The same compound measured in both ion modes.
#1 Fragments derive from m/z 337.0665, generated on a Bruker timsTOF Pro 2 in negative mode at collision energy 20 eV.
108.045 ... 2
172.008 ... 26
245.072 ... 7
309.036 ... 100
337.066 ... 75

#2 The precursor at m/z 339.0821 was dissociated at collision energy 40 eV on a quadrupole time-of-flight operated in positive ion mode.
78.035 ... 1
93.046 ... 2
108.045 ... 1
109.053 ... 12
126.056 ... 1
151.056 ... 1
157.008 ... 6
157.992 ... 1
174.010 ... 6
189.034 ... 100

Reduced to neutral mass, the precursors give 338.0738 from 337.0665 as [M-H]-, 338.0748 from 339.0821 as [M+H]+.
Deduce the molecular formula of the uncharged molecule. C15H15FN2O4S. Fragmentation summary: from the [M-H]- precursor, 309.036 C13H10FN2O4S-; 172.008 C6H6NO3S-. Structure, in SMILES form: c12cc(F)ccc1OCCC2NS(=O)(=O)c1ccc(OC)nc1.
